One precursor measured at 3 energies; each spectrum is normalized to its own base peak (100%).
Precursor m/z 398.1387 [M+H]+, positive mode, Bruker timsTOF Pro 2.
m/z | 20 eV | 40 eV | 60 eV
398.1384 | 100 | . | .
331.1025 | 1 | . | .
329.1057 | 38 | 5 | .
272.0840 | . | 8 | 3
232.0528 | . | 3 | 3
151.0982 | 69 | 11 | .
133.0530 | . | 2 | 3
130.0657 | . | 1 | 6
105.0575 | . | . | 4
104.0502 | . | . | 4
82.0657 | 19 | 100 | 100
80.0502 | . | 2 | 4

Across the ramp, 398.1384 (C20H21ClN5O2+) is the base peak at the low end and 82.0657 (C5H8N+) at the high end.
formula: C20H20ClN5O2
smiles: O=C(CN1CCC(n2cncn2)C1)Nc1ccc(Oc2cccc(Cl)c2)cc1
